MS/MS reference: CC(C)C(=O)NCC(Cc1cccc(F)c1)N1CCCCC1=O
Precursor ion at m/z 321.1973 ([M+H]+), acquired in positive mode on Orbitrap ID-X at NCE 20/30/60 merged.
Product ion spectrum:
100.0752 29
123.0911 28
135.0600 52
197.1282 13
233.1448 100
234.1287 100
303.1867 10
321.1972 30
